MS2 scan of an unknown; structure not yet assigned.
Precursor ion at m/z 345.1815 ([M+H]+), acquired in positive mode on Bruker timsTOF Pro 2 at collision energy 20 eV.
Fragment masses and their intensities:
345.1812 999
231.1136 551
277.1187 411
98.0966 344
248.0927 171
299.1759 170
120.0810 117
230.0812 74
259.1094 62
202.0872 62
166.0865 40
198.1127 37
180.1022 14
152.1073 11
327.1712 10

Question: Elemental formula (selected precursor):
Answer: C19H25N2O4+
Question: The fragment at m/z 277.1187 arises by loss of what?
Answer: C5H8
Question: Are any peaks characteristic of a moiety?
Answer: 120.0810 = phenylalanine immonium
Question: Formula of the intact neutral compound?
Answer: C19H24N2O4
Question: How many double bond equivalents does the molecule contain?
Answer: 9
Question: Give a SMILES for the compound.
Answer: O=C(NC(Cc1ccccc1)C(=O)O)C1CC(=O)N(C2CCCC2)C1
